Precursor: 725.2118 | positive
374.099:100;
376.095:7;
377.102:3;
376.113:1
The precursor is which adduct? [2M+Na]+
Assigned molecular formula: C18H19F2NO2S
Instrument: Bruker timsTOF Pro 2
Collision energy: 20 eV
Collision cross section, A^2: 243.6
